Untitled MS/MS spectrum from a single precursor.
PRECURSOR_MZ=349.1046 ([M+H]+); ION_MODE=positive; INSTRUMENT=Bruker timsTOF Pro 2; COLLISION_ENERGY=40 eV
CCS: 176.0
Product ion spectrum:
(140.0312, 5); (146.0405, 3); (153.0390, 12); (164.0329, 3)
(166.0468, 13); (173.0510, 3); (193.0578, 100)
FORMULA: C15H14F2N6S
SMILES: C=CCn1c(N)nnc1SCc1ccn(-c2ccc(F)cc2F)n1
